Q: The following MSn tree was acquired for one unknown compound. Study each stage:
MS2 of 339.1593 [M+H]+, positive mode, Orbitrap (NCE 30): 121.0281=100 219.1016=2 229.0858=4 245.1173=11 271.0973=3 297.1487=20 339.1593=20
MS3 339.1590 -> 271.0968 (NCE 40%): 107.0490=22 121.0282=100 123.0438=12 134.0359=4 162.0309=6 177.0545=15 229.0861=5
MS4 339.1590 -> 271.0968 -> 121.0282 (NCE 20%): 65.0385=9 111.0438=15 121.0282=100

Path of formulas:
C21H23O4+ -(C5H8)-> C16H15O4+ -(C9H10O2)-> C7H5O2+
Q: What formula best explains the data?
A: C21H22O4
Q: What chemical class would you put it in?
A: Phenylpropanoids and polyketides / Linear 1,3-diarylpropanoids
Q: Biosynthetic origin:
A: Shikimates and Phenylpropanoids / Flavonoids
Q: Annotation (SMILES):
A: C=C(C)C(C)c1cc(C=CC(=O)c2ccc(O)cc2)c(OC)cc1O
Q: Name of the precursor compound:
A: Licochalcone E
